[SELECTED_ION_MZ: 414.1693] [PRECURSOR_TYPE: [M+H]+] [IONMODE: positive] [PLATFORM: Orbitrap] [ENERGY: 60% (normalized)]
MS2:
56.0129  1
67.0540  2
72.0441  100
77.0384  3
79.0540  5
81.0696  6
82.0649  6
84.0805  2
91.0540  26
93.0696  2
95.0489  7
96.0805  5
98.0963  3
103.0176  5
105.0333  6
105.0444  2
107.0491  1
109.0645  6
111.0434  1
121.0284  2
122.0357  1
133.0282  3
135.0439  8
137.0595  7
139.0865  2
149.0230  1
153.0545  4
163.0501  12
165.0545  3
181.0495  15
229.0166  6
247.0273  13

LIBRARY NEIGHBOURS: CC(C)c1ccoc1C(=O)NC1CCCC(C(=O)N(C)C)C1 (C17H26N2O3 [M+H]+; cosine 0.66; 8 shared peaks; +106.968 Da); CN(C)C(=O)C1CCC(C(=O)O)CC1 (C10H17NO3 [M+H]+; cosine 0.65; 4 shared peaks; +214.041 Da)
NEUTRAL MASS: 413.1621
CANDIDATE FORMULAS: C18H27N3O6S (-0.1 ppm), C15H28FN3O7S (-2.8 ppm), C11H24F5N7O2S (-2.9 ppm); 66 CHNOPSFCl formulas within 5 ppm
FORMULA: C18H27N3O6S
SMILES: COC(=O)c1ccc(OC)c(S(=O)(=O)NCC2CCN(C(=O)N(C)C)CC2)c1
